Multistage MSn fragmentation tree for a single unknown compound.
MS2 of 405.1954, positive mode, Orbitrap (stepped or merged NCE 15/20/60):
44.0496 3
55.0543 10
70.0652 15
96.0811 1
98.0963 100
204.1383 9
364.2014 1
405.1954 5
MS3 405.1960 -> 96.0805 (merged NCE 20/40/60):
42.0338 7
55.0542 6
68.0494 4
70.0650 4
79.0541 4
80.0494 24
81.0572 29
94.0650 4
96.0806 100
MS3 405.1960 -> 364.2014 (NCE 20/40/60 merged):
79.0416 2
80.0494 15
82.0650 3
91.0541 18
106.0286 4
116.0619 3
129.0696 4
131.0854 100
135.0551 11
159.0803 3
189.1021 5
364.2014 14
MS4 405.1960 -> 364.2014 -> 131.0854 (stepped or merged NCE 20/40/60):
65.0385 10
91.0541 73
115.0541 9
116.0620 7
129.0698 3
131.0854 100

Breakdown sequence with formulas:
C20H29N4O3S+ -(C14H19N3O3S)-> C6H10N+
- What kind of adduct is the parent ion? [M+H]+
- Which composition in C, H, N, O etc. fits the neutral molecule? C20H28N4O3S
- Annotation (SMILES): CN1CCC(Oc2ccc(CNS(=O)(=O)c3cn4c(n3)CCCC4)cc2)CC1
- Compound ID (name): N-({4-[(1-methylpiperidin-4-yl)oxy]phenyl}methyl)-5H,6H,7H,8H-imidazo[1,2-a]pyridine-2-sulfonamide
